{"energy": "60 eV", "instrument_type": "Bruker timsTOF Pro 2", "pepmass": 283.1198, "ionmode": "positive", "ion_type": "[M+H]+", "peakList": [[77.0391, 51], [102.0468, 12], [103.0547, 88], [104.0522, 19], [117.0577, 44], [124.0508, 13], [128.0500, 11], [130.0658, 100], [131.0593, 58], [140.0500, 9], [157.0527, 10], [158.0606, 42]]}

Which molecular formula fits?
C15H14N4O2
Key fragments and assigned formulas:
130.0658 C9H8N+, 117.0577 C8H7N+, 77.0391 C6H5+
Proposed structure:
Cc1nc(-c2ccco2)ccc1C(=O)Nc1ccn(C)n1
Can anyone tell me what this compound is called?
6-(furan-2-yl)-2-methyl-N-(1-methyl-1H-pyrazol-3-yl)pyridine-3-carboxamide
